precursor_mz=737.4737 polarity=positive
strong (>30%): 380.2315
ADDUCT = [2M+Na]+
FORMULA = C21H31N3O2
PRECURSOR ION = C42H62N6NaO4+
INSTRUMENT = Bruker timsTOF Pro 2
COLLISION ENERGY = 40 eV
CCS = 283.1
